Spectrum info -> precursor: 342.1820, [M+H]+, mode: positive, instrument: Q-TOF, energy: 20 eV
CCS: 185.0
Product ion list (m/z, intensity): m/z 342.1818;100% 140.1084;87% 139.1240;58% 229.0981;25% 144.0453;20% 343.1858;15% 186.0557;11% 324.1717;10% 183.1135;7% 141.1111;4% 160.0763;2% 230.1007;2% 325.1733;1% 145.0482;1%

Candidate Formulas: C19H23N3O3 (+2.3 ppm), C9H21F6N7 (-4.5 ppm), C10H28N7O2PS (-4.6 ppm), C19H26ClF2N (+7.4 ppm); 41 CHNOPSFCl formulas within 10 ppm
Formula: C19H23N3O3
Precursor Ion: C19H24N3O3+
Smiles: Cc1onc(-c2ccccc2)c1C(=O)NCCN1CCCCCC1=O
